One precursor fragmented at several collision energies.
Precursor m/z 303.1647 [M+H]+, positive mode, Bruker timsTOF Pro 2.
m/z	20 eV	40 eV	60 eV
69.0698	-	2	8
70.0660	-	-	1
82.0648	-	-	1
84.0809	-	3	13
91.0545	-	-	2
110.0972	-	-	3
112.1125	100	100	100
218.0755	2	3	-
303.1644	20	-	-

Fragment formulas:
112.1125 C7H14N+; 84.0809 C5H10N+
Which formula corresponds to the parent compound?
C16H22N4S
What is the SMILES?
Cc1ccccc1-n1cnnc1SCCN1CCCCC1
